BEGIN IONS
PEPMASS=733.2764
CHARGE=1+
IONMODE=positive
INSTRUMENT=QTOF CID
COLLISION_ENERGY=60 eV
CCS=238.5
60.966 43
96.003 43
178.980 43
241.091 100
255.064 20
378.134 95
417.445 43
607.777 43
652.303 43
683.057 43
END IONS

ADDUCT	[2M+Na]+
FORMULA	C20H21NO5
SMILES	CCOc1ccccc1Oc1ccccc1C(=O)N1CCC(C(=O)O)C1
